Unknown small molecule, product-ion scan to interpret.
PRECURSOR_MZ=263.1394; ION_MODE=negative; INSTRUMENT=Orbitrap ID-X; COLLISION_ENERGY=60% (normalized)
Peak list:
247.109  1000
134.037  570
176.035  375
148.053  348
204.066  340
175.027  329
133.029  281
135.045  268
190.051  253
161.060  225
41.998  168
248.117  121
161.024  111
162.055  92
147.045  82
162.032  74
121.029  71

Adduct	[M-H]-
Neutral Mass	264.1474
Precursor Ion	C14H19N2O3-
Fragments	247.109 C13H15N2O3-, 204.066 C11H10NO3-, 176.035 C9H6NO3-, 148.053 C9H8O2-, 134.037 C8H6O2-
Diagnostic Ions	41.998 = cyanate
Formula	C14H20N2O3
Rdbe	6
Class	Phenylpropanoids and polyketides > Cinnamic acids and derivatives
Np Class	Alkaloids > Ornithine alkaloids > Polyamines
Groups	amide, phenol, methoxy, primary amine, benzene ring
Smiles	COc1cc(C=CC(=O)NCCCCN)ccc1O
Name	Feruloylputrescine
Main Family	Solanaceae
